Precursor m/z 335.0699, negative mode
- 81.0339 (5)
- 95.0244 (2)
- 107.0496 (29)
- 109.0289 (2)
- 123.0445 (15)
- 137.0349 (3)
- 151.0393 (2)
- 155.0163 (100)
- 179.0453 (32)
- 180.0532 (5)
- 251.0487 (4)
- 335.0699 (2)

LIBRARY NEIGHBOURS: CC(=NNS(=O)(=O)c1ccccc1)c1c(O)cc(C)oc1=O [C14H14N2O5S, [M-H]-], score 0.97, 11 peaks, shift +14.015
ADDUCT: [M-H]-
NEUTRAL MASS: 336.0780
FORMULA: C15H16N2O5S
PRECURSOR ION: C15H15N2O5S-
FRAGMENTS: 180.0532 C8H8N2O3-, 179.0453 C8H7N2O3-, 155.0163 C7H7O2S-, 123.0445 C7H7O2-, 107.0496 C7H7O-
SMILES: N(Nc1oc(C)cc(=O)c1C(C)=O)S(=O)(=O)c1ccc(C)cc1
INSTRUMENT: Orbitrap ID-X
COLLISION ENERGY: NCE 30
